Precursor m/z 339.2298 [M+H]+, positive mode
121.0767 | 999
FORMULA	C19H26N6
PRECURSOR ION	C19H27N6+
SMILES	c1nn2c(c1CN1CC(c3nc(C4CC4)n[nH]3)C(C3CC3)C1)CCC2
INSTRUMENT	Bruker timsTOF Pro 2
COLLISION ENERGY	40 eV
CCS	186.5
